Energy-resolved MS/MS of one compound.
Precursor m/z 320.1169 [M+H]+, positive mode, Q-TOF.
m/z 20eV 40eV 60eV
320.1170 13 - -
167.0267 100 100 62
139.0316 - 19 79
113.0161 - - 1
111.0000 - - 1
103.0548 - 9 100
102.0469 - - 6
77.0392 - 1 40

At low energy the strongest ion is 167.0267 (C9H8ClO+), but at high energy 103.0548 (C8H7+) outgrows it.
{"formula": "C16H18ClN3O2", "smiles": "Cc1noc(C2CCN(C(=O)c3cc(C)c(C)cc3Cl)C2)n1"}
